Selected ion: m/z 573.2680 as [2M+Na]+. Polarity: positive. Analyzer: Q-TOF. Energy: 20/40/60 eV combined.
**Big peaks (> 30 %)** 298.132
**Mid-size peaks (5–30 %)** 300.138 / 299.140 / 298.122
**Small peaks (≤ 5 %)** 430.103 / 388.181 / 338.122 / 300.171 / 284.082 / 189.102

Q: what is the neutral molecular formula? C13H17N5O2. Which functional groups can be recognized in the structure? amide, imidazole. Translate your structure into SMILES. Cc1nc(C(=O)NC2CCOC2c2nccn2C)c[nH]1. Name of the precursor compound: 2-methyl-N-[(2S,3S)-2-(1-methyl-1H-imidazol-2-yl)oxolan-3-yl]-1H-imidazole-4-carboxamide.
